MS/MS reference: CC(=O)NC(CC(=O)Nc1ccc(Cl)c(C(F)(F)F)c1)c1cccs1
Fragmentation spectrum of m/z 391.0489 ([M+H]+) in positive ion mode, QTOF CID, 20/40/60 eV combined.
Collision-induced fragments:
{109.011, 73} {111.027, 999} {112.024, 252} {137.006, 296} {154.032, 157} {193.998, 195} {196.043, 122} {205.998, 105} {290.001, 363} {332.012, 108}
Collision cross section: 191.0
